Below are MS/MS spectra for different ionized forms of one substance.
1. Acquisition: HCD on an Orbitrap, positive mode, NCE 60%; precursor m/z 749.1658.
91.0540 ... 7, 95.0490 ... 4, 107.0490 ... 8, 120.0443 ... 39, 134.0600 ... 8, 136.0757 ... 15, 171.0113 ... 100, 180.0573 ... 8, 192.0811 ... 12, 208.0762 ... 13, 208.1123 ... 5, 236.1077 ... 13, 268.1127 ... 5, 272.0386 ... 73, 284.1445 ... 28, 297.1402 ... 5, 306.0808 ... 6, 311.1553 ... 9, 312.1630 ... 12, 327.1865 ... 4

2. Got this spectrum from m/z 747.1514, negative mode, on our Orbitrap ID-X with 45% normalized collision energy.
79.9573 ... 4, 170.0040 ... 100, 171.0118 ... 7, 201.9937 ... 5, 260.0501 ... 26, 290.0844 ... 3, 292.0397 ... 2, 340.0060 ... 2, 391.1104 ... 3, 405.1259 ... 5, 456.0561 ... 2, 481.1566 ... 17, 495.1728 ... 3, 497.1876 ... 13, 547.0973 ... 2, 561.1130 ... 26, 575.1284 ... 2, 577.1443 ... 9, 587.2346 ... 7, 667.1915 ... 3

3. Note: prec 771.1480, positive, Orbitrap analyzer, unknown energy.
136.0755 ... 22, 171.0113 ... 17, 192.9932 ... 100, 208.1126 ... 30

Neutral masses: 748.1585 from 749.1658 as [M+H]+; 748.1587 from 747.1514 as [M-H]-; 748.1588 from 771.1480 as [M+Na]+.
FORMULA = C37H36N2O9S3
FRAGMENTS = from the [M-H]- precursor, 587.2346 C37H35N2O3S-; 290.0844 C15H16NO3S-; 171.0118 C7H7O3S-; 170.0040 C7H6O3S-; 79.9573 O3S-
SMILES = CCN(Cc1cccc(S(=O)(=O)[O-])c1)c1ccc(C(=C2C=CC(=[N+](CC)Cc3cccc(S(=O)(=O)O)c3)C=C2)c2ccccc2S(=O)(=O)O)cc1
NAME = Brillant blue
